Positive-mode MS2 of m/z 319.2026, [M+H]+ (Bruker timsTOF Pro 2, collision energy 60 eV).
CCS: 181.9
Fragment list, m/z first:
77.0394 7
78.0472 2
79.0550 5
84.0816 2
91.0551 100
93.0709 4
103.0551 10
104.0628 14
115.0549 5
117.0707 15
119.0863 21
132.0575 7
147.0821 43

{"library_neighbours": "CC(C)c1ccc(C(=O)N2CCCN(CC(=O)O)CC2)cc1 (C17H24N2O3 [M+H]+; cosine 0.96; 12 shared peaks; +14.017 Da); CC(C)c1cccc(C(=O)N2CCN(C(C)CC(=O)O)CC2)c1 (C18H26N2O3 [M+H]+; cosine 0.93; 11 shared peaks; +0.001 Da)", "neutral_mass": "318.1943", "formula": "C18H26N2O3", "precursor_ion": "C18H27N2O3+", "fragments": "147.0821 C10H11O+, 119.0863 C9H11+, 91.0551 C7H7+", "diagnostic_ions": "91.0551 = benzyl/tropylium; 84.0816 = tetrahydropyridinium (piperidine type); 77.0394 = phenyl", "groups": "amide; carbamate; benzene ring; piperidine", "smiles": "CCOC(=O)N1CCC(NC(=O)c2ccc(C(C)C)cc2)CC1"}
